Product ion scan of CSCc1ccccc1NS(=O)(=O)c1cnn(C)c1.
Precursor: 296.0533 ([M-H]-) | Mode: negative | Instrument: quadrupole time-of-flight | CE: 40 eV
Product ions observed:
  (63.964 : 43) O2S-
  (81.046 : 762) C4H5N2-
  (136.022 : 181) C7H6NS-
  (143.062 : 42)
  (143.064 : 33)
  (145.008 : 999) C4H5N2O2S-
  (157.075 : 23)
  (184.088 : 108)
  (248.049 : 28) C11H10N3O2S-
Collision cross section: 165.4
